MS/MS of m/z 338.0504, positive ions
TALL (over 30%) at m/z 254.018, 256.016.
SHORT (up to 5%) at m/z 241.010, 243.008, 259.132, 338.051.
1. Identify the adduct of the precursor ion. [M+H]+
2. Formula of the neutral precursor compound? C14H16BrN3O2
3. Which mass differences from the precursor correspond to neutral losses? Br (a bromine radical) to 259.132
4. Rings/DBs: 8
5. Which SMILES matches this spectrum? Cc1nnc(CN2CC(C)Oc3cc(C)c(Br)cc32)o1
6. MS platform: Bruker timsTOF Pro 2
7. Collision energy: 20 eV
8. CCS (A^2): 169.8
